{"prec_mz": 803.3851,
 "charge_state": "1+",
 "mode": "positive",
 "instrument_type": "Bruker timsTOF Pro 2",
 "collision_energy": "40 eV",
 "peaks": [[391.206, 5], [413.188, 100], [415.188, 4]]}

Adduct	[2M+Na]+
Neutral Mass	390.1977
Formula	C21H30N2O3S
